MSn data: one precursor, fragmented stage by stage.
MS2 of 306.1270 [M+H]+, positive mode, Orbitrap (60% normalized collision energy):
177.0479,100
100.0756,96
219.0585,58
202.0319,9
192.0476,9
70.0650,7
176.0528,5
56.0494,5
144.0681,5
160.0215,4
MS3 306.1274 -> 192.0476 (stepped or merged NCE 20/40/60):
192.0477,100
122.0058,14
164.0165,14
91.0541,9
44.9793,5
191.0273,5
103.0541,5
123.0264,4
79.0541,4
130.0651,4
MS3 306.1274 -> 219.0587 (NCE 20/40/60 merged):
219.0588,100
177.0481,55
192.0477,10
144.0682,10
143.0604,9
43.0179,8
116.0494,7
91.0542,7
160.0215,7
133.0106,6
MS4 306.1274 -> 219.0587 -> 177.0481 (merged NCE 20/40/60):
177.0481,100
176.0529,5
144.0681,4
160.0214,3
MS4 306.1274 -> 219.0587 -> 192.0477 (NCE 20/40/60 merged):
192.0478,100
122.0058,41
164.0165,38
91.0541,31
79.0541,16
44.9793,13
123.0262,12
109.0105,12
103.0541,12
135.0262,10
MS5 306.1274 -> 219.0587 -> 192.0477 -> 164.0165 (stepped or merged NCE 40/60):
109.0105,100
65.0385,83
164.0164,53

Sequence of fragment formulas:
C15H20N3O2S+ -(C4H9NO)-> C11H11N2OS+ -(C2H2O)-> C9H9N2S+
C15H20N3O2S+ -(C4H9NO)-> C11H11N2OS+ -(CHN)-> C10H10NOS+ -(C2H4)-> C8H6NOS+
1. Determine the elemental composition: C15H19N3O2S
2. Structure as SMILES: O=c1[nH]c(CN2CCOCC2)nc2sc3c(c12)CCCC3
